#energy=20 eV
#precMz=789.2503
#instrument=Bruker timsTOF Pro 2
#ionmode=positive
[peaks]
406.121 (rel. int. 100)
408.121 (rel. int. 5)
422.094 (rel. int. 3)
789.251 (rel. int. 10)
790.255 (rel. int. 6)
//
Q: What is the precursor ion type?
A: [2M+Na]+
Q: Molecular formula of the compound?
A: C20H21N3O3S
